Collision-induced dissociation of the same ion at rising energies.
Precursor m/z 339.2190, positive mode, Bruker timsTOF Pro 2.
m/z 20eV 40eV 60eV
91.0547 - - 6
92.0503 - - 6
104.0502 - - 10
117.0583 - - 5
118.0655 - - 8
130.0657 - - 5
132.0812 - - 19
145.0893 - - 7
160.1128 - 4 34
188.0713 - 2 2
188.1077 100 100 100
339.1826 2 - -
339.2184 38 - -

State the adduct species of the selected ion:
[M+H]+
Write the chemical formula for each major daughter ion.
188.1077 C12H14NO+; 160.1128 C11H14N+; 132.0812 C9H10N+
Predicted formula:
C20H26N4O
Resolved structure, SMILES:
c1c[nH]c(C2CCCN(C(=O)c3ccc(N4CCCCC4)cc3)C2)n1
